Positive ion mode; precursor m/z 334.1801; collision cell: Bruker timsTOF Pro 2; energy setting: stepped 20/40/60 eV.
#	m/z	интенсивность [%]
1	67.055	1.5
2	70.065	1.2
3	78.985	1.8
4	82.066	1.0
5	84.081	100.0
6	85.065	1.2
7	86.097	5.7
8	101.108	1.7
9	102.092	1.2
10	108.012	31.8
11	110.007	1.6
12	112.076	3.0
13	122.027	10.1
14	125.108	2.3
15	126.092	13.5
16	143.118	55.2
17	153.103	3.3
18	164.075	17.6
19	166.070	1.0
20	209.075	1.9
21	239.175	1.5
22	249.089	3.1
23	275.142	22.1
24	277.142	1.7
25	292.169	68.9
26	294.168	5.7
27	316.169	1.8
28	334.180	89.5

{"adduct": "[M+H]+", "candidate_formulas": "C14H27N3O4S (+1.8 ppm), C12H24FN7OS (-5.7 ppm), C9H25F2N7O2S (-9.1 ppm); 32 CHNOPSFCl formulas within 10 ppm", "formula": "C14H27N3O4S", "smiles": "CC(=O)NC1CCCN(C(=O)C(CC(C)C)NS(C)(=O)=O)C1"}
